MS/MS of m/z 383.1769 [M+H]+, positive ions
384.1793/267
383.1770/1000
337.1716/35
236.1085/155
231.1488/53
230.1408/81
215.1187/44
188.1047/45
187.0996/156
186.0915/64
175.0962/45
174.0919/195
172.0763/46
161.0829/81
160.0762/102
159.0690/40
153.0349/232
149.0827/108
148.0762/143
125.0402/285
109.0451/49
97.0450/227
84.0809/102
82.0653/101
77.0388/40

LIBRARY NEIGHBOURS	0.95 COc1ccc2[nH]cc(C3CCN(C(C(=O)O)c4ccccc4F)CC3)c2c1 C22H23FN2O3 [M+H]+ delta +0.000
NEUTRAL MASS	382.1693
FORMULA	C22H23FN2O3
DIAGNOSTIC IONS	84.0809 = tetrahydropyridinium (piperidine type)
SMILES	c1(C2CCN(C(C(=O)O)c3ccc(F)cc3)CC2)c[nH]c2ccc(OC)cc12
INSTRUMENT	Bruker timsTOF Pro 2
COLLISION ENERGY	stepped 20/40/60 eV
CCS	196.6
